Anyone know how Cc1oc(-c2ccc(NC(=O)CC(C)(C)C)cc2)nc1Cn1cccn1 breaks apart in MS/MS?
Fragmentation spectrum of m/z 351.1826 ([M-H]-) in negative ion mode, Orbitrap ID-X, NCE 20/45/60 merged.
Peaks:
intense (over 30%): 67.0294, 351.1807. moderate (5 to 30%): 117.0448, 185.0705, 214.1221, 215.1173, 253.1075, 283.1431.
